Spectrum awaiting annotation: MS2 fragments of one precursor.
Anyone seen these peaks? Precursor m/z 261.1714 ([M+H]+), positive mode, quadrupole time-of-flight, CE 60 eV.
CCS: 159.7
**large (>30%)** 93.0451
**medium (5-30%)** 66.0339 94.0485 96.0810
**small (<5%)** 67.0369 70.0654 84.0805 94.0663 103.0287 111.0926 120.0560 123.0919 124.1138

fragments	123.0919 C7H11N2+, 120.0560 C6H6N3+, 96.0810 C6H10N+, 93.0451 C5H5N2+, 66.0339 C4H4N+
formula	C14H20N4O
smiles	CC1CN2CCCC2CN1C(=O)c1cccc(N)n1
